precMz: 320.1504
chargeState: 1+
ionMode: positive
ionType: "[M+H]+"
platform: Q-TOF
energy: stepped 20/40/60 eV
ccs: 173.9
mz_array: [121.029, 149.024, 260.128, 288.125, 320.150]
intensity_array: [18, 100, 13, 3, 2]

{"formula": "C17H21NO5", "smiles": "C1CC(NC(=O)c2ccc3c(c2)OCO3)(C(=O)OC)CCC1C", "name": "methyl 1-(1,3-dioxaindane-5-amido)-4-methylcyclohexane-1-carboxylate"}
